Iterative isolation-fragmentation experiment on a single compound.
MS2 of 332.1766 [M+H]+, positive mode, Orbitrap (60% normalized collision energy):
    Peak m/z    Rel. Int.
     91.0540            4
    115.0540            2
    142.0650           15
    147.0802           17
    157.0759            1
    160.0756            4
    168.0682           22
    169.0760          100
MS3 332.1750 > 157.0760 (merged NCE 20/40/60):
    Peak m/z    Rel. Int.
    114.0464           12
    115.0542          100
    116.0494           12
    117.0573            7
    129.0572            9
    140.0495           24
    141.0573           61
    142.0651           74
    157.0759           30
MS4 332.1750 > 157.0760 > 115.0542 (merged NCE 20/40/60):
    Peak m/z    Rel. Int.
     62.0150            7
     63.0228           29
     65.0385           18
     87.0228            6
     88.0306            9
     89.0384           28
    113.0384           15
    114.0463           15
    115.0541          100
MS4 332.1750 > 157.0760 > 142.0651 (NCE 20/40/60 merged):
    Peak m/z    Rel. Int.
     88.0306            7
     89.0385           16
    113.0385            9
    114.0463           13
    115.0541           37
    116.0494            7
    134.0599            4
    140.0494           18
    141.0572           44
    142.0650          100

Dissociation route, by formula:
C21H22N3O+ -(C11H13NO)-> C10H9N2+ -(CH2N2)-> C9H7+
C21H22N3O+ -(C11H13NO)-> C10H9N2+ -(HN)-> C10H8N+
Question: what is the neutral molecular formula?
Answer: C21H21N3O
Question: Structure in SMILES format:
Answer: c1(CCC)ccc(C(=O)NCc2cccnc2-c2ccncc2)cc1
